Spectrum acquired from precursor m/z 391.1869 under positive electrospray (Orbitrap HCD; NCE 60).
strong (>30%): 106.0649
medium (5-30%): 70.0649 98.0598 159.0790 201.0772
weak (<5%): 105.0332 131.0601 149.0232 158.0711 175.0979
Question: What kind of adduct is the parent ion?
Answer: [M+H]+
Question: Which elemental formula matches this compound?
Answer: C21H22N6O2
Question: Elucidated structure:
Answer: O=C(NCc1ccc(-n2ccnc2)nc1)Nc1ccc(CN2CCCC2=O)cc1
